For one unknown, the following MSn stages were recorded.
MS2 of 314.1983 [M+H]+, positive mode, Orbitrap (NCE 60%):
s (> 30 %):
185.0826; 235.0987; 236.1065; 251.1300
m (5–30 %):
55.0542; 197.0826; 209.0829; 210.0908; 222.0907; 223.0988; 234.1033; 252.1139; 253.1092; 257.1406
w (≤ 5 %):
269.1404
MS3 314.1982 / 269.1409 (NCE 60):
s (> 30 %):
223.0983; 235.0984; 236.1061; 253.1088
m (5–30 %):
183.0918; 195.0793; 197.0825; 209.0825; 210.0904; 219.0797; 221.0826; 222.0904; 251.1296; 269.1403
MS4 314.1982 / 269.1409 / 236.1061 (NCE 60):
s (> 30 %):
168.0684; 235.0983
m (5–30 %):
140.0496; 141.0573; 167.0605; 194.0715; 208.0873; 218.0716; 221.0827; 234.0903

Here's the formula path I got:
C17H24N5O+, minus C2H7N gives C15H17N4O+, minus CH5O gives C14H12N4+
{"formula": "C17H23N5O", "class": "Quinolines and derivatives / Imidazoquinolines", "name": "Gardiquimod", "smiles": "c1ccc2nc(N)c3nc(CNCC)n(CC(C)(C)O)c3c2c1"}
